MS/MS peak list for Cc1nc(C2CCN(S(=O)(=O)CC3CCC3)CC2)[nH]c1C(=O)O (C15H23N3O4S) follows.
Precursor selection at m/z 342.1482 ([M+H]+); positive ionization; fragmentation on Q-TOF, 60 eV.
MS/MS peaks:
HIGH (> 30 %): m/z 109.040	112.022	132.068	135.056	136.087	164.083	190.098
MID (5–30 %): m/z 78.034	79.043	80.050	82.066	94.066	95.062	107.061	113.018	119.060	135.092	149.072	175.087	192.113
